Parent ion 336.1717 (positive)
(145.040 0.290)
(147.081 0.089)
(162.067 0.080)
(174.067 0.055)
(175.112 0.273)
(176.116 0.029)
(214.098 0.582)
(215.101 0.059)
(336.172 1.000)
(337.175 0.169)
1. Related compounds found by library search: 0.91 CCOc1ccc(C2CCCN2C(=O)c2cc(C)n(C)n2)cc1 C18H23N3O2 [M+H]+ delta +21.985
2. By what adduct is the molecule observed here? [M+H]+
3. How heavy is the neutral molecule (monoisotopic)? 335.1634
4. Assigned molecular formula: C20H21N3O2
5. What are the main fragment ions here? 214.098 C12H12N3O+; 175.112 C12H15O+; 174.067 C9H8N3O+; 162.067 C8H8N3O+; 147.081 C10H11O+; 145.040 C8H5N2O+
6. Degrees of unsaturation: 12
7. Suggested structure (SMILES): CCOc1ccc(C2CCCN2C(=O)c2cn3ccccc3n2)cc1
8. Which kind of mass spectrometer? Bruker timsTOF Pro 2
9. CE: 20 eV
10. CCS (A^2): 181.5
